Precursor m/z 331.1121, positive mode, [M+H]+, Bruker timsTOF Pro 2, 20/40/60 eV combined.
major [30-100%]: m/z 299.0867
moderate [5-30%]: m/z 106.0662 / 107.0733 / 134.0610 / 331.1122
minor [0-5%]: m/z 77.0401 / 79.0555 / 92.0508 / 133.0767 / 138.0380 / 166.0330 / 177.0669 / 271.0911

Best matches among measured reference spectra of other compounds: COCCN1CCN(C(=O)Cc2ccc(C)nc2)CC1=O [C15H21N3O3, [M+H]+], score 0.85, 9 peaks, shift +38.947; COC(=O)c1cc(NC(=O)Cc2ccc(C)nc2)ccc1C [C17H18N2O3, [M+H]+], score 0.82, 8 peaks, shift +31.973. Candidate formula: C17H18N2O3S. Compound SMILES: COC(=O)c1c(C2CC2)csc1NC(=O)Cc1ccc(C)nc1.
